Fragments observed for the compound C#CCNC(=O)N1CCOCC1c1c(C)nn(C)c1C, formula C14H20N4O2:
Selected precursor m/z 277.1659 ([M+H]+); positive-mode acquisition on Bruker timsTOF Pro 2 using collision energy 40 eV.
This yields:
BEGIN PEAKS
86.060(999) <C4H8NO+>
109.077(53) <C6H9N2+>
111.092(315) <C6H11N2+>
123.092(68) <C7H11N2+>
124.100(61) <C7H12N2+>
125.071(96) <C6H9N2O+>
153.103(340) <C8H13N2O+>
196.145(100) <C10H18N3O+>
END PEAKS
CCS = 164.7
